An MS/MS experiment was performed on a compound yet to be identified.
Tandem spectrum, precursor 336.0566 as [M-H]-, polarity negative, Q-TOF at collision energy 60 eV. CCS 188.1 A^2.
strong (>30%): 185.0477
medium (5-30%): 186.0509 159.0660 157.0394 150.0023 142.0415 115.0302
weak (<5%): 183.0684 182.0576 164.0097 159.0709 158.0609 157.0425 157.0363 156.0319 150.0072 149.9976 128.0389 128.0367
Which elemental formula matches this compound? C16H11N5O2S. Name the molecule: 2-(furan-3-yl)-N-[3-(4H-1,2,4-triazol-3-yl)phenyl]-1,3-thiazole-4-carboxamide. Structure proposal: O=C(Nc1cccc(-c2nnc[nH]2)c1)c1csc(-c2ccoc2)n1.
